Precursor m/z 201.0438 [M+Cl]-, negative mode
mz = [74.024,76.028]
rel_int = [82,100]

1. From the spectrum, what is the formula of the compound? C8H10N2O2
2. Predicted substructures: carboxylic acid, imidazole
3. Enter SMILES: O=C(O)C1CCn2cncc2C1
4. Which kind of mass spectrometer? Orbitrap ID-X
5. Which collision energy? NCE 60%
